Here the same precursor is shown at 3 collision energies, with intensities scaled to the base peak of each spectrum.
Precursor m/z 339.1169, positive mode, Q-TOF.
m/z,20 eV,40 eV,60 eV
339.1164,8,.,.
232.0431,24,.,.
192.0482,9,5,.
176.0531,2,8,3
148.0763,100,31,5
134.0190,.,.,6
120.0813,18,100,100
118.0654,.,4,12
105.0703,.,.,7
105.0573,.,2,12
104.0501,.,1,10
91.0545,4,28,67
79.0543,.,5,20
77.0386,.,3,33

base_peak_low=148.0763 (C9H10NO+); base_peak_high=120.0813 (C8H10N+)
Question: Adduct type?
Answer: [M+H]+
Question: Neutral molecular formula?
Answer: C19H18N2O2S
Question: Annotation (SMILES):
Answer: Cc1ccc(-c2csc(=O)n2CC(=O)N(C)c2ccccc2)cc1
